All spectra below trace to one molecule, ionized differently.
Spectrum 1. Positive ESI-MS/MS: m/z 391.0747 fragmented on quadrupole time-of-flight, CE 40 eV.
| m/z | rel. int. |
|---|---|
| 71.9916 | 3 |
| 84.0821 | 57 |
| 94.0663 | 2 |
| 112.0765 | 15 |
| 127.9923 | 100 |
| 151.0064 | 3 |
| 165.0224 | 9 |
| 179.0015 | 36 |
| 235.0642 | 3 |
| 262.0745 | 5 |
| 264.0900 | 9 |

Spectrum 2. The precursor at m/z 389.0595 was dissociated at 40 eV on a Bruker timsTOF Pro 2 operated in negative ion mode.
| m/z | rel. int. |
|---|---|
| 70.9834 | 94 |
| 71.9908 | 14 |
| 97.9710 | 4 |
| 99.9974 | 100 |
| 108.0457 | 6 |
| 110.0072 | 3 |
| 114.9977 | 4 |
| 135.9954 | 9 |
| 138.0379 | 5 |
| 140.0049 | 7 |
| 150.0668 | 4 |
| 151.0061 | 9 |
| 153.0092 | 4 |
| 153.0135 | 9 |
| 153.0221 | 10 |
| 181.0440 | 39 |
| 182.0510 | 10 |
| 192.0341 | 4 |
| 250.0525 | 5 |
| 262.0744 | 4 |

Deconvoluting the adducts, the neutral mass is 390.0674 from 391.0747 as [M+H]+; 390.0668 from 389.0595 as [M-H]-.
Question: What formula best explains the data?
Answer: C16H15ClN6O2S
Question: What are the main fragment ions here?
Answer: from the [M+H]+ precursor, 264.0900 C13H15ClN3O+, 262.0745 C13H13ClN3O+, 165.0224 C6H5N4S+, 112.0765 C6H10NO+, 84.0821 C5H10N+
Question: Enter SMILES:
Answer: O=C(Nc1cnns1)N1CCCC(c2nc(-c3ccc(Cl)cc3)no2)C1
